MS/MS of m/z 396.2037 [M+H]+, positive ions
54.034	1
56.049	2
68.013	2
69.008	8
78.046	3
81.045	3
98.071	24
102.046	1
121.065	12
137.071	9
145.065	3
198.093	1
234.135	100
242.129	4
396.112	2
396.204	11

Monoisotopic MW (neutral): 395.1957. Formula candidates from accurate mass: C15H31Cl2N7O (-0.7 ppm), C21H25N5O3 (+1.7 ppm), C13H26F5N5O3 (+2.1 ppm); 31 CHNOPSFCl formulas within 5 ppm. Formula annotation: C21H25N5O3. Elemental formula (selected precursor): C21H26N5O3+. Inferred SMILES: CCCc1cc(=O)nc(-n2nc(C)cc2NC(=O)CCc2ccc(OC)cc2)[nH]1. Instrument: Orbitrap ID-X, MSn scans merged into one pseudo-MS2. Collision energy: stepped or merged NCE 20/30/40/60.
